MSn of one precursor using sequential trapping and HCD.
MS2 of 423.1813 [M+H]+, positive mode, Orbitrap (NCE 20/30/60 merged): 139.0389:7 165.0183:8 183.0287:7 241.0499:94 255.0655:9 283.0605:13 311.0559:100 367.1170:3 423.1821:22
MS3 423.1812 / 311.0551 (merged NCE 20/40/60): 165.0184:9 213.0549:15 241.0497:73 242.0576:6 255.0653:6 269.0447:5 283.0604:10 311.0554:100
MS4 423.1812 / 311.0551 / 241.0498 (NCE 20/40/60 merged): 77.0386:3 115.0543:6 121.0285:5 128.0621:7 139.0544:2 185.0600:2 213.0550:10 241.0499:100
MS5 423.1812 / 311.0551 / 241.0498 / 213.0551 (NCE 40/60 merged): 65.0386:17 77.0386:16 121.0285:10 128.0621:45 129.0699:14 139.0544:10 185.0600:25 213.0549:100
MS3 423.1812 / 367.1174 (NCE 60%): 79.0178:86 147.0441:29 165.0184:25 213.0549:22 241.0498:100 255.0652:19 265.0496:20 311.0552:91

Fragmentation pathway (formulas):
C25H27O6+, minus C8H16 gives C17H11O6+, minus C3H2O2 gives C14H9O4+, minus CO gives C13H9O3+
C25H27O6+, minus C4H8 gives C21H19O6+
formula: C25H26O6
class: Flavonoids / Flavones
smiles: CC(C)=CCc1c(-c2ccc(O)cc2O)oc2c(CC=C(C)C)c(O)cc(O)c2c1=O
name: Mulberrin
main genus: Morus
